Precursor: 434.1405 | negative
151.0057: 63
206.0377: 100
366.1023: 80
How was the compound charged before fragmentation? [M-H]-. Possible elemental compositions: C21H21N7O2S (+0.1 ppm), C17H23F6NO5 (-0.6 ppm), C17H27Cl2F4N3O (+2.4 ppm), C13H25F4N7OS2 (-4.7 ppm); 93 CHNOPSFCl formulas within 5 ppm. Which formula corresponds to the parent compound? C21H21N7O2S. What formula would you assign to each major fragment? 206.0377 C7H6N6S-. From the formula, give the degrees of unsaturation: 15. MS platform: Orbitrap ID-X. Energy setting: NCE 20.
